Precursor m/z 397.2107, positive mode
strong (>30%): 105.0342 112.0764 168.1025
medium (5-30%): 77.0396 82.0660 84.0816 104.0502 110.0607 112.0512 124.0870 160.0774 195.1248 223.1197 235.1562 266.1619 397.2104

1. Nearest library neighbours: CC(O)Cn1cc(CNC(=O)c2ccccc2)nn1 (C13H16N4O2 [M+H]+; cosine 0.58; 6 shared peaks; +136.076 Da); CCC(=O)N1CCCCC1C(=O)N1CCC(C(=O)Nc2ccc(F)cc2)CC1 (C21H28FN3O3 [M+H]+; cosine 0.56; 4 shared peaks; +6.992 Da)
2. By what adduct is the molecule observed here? [M+H]+
3. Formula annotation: C19H24N8O2
4. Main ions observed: 235.1562 C12H19N4O+; 223.1197 C10H15N4O2+; 112.0764 C6H10NO+; 112.0512 C4H6N3O+; 82.0660 C5H8N+
5. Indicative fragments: 84.0816 = tetrahydropyridinium (piperidine type), 77.0396 = phenyl
6. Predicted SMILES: CC(C(=O)N1CCC(c2nc(N(C)C)no2)CC1)n1nnc(-c2ccccc2)n1
7. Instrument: Bruker timsTOF Pro 2
8. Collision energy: 20/40/60 eV combined
9. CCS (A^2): 189.4
